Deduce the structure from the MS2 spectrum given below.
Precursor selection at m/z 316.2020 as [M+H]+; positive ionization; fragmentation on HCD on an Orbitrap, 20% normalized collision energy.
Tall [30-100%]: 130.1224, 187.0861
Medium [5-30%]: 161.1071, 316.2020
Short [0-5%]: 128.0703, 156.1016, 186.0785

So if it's [M+H]+, the molecule itself is 316.2020 - 1.0073 = 315.1947 Da.
My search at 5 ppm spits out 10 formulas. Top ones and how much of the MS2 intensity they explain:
C18H25N3O2 +0.1 ppm, 100%
C9H27FN7O2P -0.2 ppm, 94%
C8H23F2N9O2 +1.4 ppm, 94%
The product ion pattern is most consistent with C18H25N3O2 (mass error +0.1 ppm, RDBE 8).
Going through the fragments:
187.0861 C11H11N2O+, loss of C7H15NO
186.0785 C11H10N2O+, loss of C7H16NO
161.1071 C10H13N2+, loss of C8H13NO2
156.1016 C8H14NO2+, loss of C10H12N2
130.1224 C7H16NO+, loss of C11H10N2O
Substructures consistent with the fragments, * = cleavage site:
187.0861 *C(=O)Nc1cn(CC)c2ccccc12
186.0785 *C(=O)Nc1cn(CC)c2ccccc12
161.1071 *Nc1cn(CC)c2ccccc12
156.1016 *C(=O)N1CCCCC1CCO
Answer: N-(1-ethyl-1H-indol-3-yl)-2-(2-hydroxyethyl)piperidine-1-carboxamide; C18H25N3O2; CCn1cc(NC(=O)N2CCCCC2CCO)c2ccccc21
